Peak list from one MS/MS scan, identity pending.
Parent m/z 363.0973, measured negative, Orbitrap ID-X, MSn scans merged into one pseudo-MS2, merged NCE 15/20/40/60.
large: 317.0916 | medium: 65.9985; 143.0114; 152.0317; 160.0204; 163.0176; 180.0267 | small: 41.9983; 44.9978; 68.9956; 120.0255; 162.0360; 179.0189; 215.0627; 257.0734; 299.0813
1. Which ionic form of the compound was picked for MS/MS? [M+HCOO]-
2. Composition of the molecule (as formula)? C14H14F4N2O2
3. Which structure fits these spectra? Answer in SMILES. O=C1CCCC(C(=O)NCc2ccc(F)cc2C(F)(F)F)N1
